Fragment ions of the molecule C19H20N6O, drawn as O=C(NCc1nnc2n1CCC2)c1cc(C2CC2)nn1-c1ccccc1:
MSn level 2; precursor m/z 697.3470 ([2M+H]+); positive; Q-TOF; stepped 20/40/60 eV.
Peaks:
122.0719 7 C6H8N3+
211.0873 13 C13H11N2O+
332.1511 3 C19H18N5O+
349.1776 100 C19H21N6O+
Ion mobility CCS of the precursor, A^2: 249.3
